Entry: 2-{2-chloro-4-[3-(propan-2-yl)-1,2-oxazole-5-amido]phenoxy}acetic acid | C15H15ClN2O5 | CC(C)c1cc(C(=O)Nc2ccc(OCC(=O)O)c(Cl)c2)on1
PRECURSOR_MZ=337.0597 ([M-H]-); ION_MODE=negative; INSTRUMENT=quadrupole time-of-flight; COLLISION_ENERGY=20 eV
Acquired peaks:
# > 30 %
167.986 [C7H3ClNO2-] / 278.046 [C13H11ClN2O3-] / 279.054 [C13H12ClN2O3-]
# 5–30 %
235.999 / 337.059 [C15H14ClN2O5-]
# ≤ 5 %
182.001 [C8H5ClNO2-] / 250.015
CCS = 194.7
